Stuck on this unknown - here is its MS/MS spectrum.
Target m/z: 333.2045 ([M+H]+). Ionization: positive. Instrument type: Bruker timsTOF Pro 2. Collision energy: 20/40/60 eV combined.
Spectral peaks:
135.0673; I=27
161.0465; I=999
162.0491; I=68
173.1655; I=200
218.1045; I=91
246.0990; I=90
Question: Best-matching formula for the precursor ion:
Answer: C16H25N6O2+
Question: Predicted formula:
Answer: C16H24N6O2
Question: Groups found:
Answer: amide; urea; pyridine
Question: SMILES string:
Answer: CC(C)(C)CNC(=O)C(C)(C)NC(=O)Nc1nc2ccccn2n1
